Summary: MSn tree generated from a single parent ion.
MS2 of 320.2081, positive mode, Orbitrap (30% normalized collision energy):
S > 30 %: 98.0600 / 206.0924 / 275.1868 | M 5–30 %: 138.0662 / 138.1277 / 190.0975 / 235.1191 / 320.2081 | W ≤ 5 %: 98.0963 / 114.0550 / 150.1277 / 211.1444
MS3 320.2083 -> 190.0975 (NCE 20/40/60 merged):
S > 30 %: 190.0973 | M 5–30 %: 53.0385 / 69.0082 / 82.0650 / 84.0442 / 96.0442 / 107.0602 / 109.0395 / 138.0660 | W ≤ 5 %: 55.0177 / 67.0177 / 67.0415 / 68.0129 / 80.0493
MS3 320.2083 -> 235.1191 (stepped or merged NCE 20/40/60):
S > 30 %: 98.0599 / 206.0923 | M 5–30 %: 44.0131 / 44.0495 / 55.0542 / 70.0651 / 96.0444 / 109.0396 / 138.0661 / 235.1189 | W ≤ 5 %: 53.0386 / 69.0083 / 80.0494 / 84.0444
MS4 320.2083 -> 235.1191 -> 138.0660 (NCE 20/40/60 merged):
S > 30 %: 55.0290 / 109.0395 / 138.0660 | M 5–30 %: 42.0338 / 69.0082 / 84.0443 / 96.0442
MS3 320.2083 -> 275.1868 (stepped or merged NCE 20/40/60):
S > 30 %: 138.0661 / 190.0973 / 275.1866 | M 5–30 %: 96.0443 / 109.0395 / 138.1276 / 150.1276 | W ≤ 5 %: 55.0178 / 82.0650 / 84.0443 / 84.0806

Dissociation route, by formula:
C16H26N5O2+ -(C6H14N2O)-> C10H12N3O+
C16H26N5O2+ -(C5H11N)-> C11H15N4O2+ -(C5H7NO)-> C6H8N3O+
C16H26N5O2+ -(CH3NO)-> C15H23N4O+
ADDUCT: [M+H]+
FORMULA: C16H25N5O2
SMILES: Cc1cc(=O)nc(N2CCC(C(N)=O)(N3CCCCC3)CC2)[nH]1
